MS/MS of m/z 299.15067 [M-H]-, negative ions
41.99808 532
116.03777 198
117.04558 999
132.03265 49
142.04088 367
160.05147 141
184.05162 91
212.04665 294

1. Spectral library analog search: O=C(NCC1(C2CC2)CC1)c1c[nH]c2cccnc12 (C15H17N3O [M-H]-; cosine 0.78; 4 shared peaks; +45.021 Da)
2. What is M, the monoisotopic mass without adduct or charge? 300.1586
3. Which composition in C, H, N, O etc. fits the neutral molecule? C16H20N4O2
4. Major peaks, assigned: 212.04665 C11H6N3O2-, 142.04088 C8H4N3-, 117.04558 C7H5N2-, 116.03777 C7H4N2-, 41.99808 CNO-
5. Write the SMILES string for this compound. CC(C)CC1C(=O)NCCN1C(=O)c1cc2cnccc2[nH]1
6. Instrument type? Orbitrap ID-X
7. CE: NCE 60%
